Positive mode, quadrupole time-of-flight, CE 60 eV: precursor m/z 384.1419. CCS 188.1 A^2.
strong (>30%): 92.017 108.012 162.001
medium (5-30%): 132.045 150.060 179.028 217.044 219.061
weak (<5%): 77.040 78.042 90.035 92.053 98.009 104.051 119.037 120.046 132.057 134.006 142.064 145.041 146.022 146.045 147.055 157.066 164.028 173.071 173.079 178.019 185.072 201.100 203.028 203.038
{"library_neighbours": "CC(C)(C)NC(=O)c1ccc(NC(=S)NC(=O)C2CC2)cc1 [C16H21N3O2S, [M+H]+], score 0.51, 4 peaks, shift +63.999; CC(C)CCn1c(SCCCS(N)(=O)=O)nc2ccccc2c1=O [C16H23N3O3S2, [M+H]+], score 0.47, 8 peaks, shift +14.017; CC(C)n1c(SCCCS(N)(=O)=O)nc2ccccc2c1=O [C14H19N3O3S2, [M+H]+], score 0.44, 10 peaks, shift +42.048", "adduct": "[M+H]+", "formula": "C17H25N3O3S2", "smiles": "CCCCn1c(SCCCS(=O)(=O)N(C)C)nc2ccccc2c1=O", "name": "3-[(3-butyl-4-oxo-3,4-dihydroquinazolin-2-yl)sulfanyl]-N,N-dimethylpropane-1-sulfonamide"}
